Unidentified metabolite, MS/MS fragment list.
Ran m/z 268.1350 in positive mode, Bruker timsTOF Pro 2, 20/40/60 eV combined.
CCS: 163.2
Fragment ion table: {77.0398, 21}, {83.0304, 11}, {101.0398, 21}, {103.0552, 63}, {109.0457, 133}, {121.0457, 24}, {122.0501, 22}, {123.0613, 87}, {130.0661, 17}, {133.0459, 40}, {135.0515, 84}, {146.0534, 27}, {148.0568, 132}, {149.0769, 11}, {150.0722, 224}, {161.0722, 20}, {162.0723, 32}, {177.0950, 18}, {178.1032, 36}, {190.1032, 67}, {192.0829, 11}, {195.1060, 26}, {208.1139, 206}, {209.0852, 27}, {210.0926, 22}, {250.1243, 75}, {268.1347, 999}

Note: [M+H]+ assumed; M = 268.1350 - 1.0073 = 267.1277 Da.
Accurate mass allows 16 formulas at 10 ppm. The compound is C14H18FNO3 (+2.4 ppm, 6 rings plus double bonds).
Fragment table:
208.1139 C12H15FNO+, loss of acetic acid (C2H4O2)
150.0722 C9H9FN+, loss of C5H10O3
148.0568 C9H7FN+, loss of C5H12O3
123.0613 C8H8F+, loss of C6H11NO3
109.0457 C7H6F+, loss of C7H13NO3; fluorobenzyl
Observed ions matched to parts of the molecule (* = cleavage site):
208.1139 *CN1CC(C)OC(c2ccc(F)cc2)C1
123.0613 *CC(*)c1ccc(F)cc1
109.0457 *C(*)c1ccc(F)cc1
Structure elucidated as CC1CN(CCC(=O)O)CC(c2ccc(F)cc2)O1; its formula is C14H18FNO3.
